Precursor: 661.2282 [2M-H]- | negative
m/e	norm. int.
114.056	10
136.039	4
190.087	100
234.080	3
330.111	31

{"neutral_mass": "331.1168", "formula": "C16H17N3O5", "precursor_ion": "C32H33N6O10-", "fragments": "330.111 C16H16N3O5-, 190.087 C11H12NO2-, 114.056 C5H8NO2-", "smiles": "n1c(COc2ccccc2C(=O)N2CCC(C(=O)O)C2)noc1C", "instrument": "Bruker timsTOF Pro 2", "collision_energy": "60 eV", "ccs": "241.8"}
